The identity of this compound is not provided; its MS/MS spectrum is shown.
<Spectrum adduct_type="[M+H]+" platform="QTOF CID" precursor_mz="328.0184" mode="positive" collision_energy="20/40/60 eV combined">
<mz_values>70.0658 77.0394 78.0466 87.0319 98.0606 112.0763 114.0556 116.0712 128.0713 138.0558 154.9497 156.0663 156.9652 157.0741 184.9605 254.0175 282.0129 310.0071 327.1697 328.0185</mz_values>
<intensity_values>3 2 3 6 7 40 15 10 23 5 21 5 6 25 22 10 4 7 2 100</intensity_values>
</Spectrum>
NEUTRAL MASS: 327.0106
PRECURSOR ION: C13H15BrNO4+
FRAGMENTS: 254.0175 C11H13BrNO+; 184.9605 C7H6BrO+; 157.0741 C7H11NO3+; 154.9497 C6H4Br+; 128.0713 C6H10NO2+; 116.0712 C5H10NO2+; 114.0556 C5H8NO2+; 112.0763 C6H10NO+
FORMULA: C13H14BrNO4
RDBE: 7
GROUPS: carboxylic acid, amide, benzene ring, pyrrolidine, aryl bromide
SMILES: O=C(O)C1CCN(C(=O)COc2ccc(Br)cc2)C1
NAME: 1-[2-(4-bromophenoxy)acetyl]pyrrolidine-3-carboxylic acid
